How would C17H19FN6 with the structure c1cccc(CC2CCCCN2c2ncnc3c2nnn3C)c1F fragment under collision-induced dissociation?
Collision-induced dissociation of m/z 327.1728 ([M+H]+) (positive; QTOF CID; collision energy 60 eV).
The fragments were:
mz:161.0843 int:23, mz:149.0827 int:20, mz:147.0669 int:18, mz:135.0670 int:60, mz:133.0533 int:29, mz:121.0536 int:20, mz:120.0551 int:27, mz:109.0466 int:100 = C7H6F+, mz:107.0486 int:17, mz:81.0465 int:21
